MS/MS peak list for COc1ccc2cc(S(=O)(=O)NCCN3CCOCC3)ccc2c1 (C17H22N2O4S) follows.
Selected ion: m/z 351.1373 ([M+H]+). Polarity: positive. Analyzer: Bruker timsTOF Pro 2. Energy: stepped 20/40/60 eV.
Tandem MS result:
strong (>30%): 157.0655 351.1378
medium (5-30%): 100.0766 114.0917 142.0421 145.0650 173.0605
weak (<5%): 114.0464 128.0619 221.0277 264.0695
CCS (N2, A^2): 183.3
